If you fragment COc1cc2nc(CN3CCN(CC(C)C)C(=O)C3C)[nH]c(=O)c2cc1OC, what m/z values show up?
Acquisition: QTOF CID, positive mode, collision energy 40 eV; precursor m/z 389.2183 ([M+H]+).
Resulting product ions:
262.119 (55%) "C13H16N3O3+"
219.077 (58%) "C11H11N2O3+"
192.066 (7%)
189.067 (6%) "C10H9N2O2+"
183.150 (19%) "C10H19N2O+"
155.155 (100%) "C9H19N2+"
100.113 (8%) "C6H14N+"
98.097 (7%) "C6H12N+"
